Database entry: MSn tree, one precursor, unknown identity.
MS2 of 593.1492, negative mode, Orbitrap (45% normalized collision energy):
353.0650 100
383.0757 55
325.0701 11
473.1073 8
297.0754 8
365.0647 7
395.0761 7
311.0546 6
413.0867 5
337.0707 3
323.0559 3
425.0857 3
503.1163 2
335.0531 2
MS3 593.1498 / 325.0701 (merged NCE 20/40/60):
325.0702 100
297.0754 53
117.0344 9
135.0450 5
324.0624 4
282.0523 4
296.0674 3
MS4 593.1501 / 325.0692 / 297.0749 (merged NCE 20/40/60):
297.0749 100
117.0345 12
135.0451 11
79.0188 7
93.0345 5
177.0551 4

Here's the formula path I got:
C27H29O15-, minus C9H16O9 gives C18H13O6-, minus CO gives C17H13O5-
1. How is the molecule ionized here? [M-H]-
2. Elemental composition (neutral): C27H30O15
3. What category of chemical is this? Flavonoids / Flavonoid glycosides
4. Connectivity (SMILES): O=c1cc(-c2ccc(O)cc2)oc2c(C3OC(CO)C(O)C(O)C3O)c(O)c(C3OC(CO)C(O)C(O)C3O)c(O)c12
5. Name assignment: Vicenin 2
6. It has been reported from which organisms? Passiflora incarnata, Citrus reticulata, Citrus deliciosa and 82 more
